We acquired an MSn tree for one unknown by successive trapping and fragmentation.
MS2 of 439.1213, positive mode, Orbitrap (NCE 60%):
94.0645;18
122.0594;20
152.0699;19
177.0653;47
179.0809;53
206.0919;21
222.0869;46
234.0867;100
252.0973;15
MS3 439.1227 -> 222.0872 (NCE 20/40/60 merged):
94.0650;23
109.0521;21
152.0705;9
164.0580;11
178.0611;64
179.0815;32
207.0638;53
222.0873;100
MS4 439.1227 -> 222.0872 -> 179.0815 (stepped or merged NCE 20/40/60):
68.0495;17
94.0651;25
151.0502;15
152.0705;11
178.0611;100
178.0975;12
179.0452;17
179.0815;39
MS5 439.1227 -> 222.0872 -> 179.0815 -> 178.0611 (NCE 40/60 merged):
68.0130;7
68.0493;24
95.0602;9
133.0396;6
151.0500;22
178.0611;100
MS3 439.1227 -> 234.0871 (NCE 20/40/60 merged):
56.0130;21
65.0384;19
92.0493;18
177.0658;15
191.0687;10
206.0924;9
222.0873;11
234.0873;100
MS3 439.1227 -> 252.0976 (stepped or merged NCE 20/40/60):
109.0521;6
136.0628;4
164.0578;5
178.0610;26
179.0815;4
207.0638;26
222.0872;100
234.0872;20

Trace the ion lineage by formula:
C19H18F3N4O5+ -(C9H6F3NO2)-> C10H12N3O3+ -(CHNO)-> C9H11N2O2+
C19H18F3N4O5+ -(C8H6F3NO2)-> C11H12N3O3+
{"adduct": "[M+H]+", "formula": "C19H17F3N4O5", "smiles": "COc1c(C)cnc2c1c(=O)n(CC(=O)Nc1ccc(OC(F)(F)F)cc1)c(=O)n2C"}
